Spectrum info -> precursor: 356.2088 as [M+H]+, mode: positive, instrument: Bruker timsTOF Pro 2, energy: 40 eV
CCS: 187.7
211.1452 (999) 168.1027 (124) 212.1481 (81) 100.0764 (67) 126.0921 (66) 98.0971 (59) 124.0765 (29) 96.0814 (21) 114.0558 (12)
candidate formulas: C19H25N5O2 (+2.0 ppm), C19H33NOS2 (+3.3 ppm), C14H25F4N5O (+5.6 ppm); 33 CHNOPSFCl formulas within 10 ppm
formula: C19H25N5O2
smiles: O=C(C1CCCN(Cc2ncnn2-c2ccccc2)C1)N1CCOCC1
